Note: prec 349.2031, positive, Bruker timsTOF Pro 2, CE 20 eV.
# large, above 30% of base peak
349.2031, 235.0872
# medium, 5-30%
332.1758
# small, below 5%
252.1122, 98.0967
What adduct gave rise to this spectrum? [M+H]+. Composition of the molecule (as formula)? C21H24N4O. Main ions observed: 332.1758 C21H22N3O+; 252.1122 C15H14N3O+; 235.0872 C15H11N2O+; 98.0967 C6H12N+. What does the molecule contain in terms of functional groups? amide, primary amine, benzene ring, piperidine, imidazole. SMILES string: N1(C(=O)c2ccc3c(c2)nc(C)n3-c2ccccc2)CCCC(N)C1C.
